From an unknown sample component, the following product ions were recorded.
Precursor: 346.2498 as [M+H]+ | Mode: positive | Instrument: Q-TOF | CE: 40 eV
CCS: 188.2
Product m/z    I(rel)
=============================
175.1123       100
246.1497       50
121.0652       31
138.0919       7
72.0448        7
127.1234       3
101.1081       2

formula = C20H31N3O2
smiles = COc1ccc(C2(C(=O)NCCN3CCN(C)CC3)CCCC2)cc1
name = 1-(4-methoxyphenyl)-N-[2-(4-methylpiperazin-1-yl)ethyl]cyclopentane-1-carboxamide
